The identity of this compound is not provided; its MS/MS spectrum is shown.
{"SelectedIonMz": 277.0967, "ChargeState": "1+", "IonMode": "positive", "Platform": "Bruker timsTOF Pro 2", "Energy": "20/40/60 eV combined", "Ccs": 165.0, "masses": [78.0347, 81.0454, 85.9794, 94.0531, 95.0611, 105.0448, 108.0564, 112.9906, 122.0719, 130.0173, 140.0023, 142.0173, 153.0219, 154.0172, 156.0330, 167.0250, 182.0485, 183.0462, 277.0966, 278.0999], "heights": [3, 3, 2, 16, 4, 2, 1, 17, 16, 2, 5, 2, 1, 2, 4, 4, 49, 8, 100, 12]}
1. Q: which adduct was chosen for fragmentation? [M+H]+
2. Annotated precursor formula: C12H14ClN6+
3. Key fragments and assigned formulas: 182.0485 C8H9ClN3+, 167.0250 C7H6ClN3+, 140.0023 C5H3ClN3+, 122.0719 C6H8N3+, 112.9906 C4H2ClN2+
4. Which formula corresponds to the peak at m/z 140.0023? C5H3ClN3+
5. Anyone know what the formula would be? C12H13ClN6
6. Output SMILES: c1(N2CCN(c3ncc(Cl)cn3)CC2)ccnnc1
